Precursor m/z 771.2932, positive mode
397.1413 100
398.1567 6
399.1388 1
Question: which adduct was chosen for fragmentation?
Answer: [2M+Na]+
Question: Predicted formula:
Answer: C19H23ClN4O2
Question: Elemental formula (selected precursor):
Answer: C38H46Cl2N8NaO4+
Question: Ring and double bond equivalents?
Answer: 10
Question: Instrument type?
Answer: Bruker timsTOF Pro 2
Question: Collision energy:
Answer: 20 eV
Question: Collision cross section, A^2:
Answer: 277.6
